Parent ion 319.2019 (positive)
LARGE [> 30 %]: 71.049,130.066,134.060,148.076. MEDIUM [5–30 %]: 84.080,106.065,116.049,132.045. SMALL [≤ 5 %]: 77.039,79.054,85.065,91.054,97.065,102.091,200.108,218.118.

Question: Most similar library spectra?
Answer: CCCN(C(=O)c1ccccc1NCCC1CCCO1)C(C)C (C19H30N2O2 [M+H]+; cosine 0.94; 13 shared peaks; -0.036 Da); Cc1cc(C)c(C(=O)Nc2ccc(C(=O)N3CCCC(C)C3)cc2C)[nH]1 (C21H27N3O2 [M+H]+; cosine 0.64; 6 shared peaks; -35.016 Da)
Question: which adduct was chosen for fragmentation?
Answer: [M+H]+
Question: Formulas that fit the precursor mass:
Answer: C18H26N2O3 (+0.9 ppm), C15H27FN2O4 (-2.7 ppm), C14H22N8O (+9.3 ppm); 17 CHNOPSFCl formulas within 10 ppm
Question: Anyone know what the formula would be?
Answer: C18H26N2O3
Question: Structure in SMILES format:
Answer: O=C(c1ccccc1NCCC1CCCO1)N1CCCC1CO
Question: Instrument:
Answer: Bruker timsTOF Pro 2
Question: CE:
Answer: 40 eV
Question: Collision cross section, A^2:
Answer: 178.1
